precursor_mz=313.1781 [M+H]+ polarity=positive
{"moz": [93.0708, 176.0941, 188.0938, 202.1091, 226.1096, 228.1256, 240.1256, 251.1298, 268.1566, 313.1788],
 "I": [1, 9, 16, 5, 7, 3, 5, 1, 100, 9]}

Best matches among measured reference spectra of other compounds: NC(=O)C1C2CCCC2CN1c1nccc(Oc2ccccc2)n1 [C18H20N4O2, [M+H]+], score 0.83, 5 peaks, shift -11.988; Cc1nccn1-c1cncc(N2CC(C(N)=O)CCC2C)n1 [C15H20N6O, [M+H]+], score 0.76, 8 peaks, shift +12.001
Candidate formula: C16H20N6O
Deduced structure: NC(=O)C1C2CCCC2CN1c1ncnc2c1ncn2C1CC1
Which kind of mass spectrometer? Bruker timsTOF Pro 2
Energy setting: 40 eV
CCS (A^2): 172.6
